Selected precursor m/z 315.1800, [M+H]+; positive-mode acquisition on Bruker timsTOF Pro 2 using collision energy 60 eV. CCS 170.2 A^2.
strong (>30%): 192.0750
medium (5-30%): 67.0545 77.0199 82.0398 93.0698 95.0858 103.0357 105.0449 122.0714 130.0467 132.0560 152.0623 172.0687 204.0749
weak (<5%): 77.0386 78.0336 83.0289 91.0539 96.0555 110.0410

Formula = C15H21F3N4
Smiles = FC(F)(F)C1CCc2nnc(CNC3CCCC34CC4)n2C1
